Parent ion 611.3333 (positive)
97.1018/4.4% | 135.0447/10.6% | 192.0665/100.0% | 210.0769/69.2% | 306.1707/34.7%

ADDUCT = [2M+H]+
FORMULA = C17H23NO4
SMILES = C1CCC(C)C(OCC(=O)NCc2cccc(C(=O)O)c2)C1
INSTRUMENT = Bruker timsTOF Pro 2
COLLISION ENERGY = stepped 20/40/60 eV
CCS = 248.8
